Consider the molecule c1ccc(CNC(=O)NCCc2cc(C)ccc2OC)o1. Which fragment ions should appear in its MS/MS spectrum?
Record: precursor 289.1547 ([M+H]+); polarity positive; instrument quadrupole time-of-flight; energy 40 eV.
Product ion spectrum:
peak 149.097 100.0;
peak 134.073 28.3;
peak 119.086 56.9;
peak 117.070 22.5;
peak 91.055 28.6;
peak 81.033 37.0
Collision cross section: 164.5
